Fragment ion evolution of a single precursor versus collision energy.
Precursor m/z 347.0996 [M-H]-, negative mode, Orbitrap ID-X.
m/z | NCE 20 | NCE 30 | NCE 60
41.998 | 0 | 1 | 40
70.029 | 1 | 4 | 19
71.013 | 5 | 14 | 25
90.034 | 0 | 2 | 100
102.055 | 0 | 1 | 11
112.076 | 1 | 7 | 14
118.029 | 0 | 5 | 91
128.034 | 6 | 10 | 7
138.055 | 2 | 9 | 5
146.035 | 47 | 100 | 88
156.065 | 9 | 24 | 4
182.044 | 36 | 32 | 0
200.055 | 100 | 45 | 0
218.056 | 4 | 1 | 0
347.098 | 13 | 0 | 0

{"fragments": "41.998 CNO-", "formula": "C15H16N4O6", "smiles": "O=C(O)CCC(NC(=O)CCn1nnc2ccccc2c1=O)C(=O)O"}
